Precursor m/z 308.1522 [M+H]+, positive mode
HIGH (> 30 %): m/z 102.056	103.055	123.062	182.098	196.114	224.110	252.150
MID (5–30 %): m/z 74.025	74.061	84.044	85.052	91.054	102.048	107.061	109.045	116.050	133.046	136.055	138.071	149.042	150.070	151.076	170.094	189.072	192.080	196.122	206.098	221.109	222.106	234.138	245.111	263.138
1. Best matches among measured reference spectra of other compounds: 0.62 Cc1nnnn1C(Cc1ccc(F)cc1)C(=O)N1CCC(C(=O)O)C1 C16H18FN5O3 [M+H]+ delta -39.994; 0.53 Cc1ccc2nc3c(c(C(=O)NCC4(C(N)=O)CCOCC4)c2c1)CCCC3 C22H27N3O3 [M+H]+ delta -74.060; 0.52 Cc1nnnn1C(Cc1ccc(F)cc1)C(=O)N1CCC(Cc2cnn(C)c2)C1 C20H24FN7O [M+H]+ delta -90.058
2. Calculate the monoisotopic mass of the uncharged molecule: 307.1445
3. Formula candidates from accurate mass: C9H21F4N5S (-1.5 ppm), C14H18FN5O2 (+1.5 ppm), C15H27Cl2NO (-6.7 ppm), C9H21N7O3S (+7.4 ppm); 23 CHNOPSFCl formulas within 10 ppm
4. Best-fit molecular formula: C14H18FN5O2
5. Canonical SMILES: Cc1nnnn1C(Cc1ccc(F)cc1)C(=O)NCCCO
6. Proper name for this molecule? 3-(4-fluorophenyl)-N-(3-hydroxypropyl)-2-(5-methyl-1H-1,2,3,4-tetrazol-1-yl)propanamide
7. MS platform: Bruker timsTOF Pro 2
8. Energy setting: stepped 20/40/60 eV
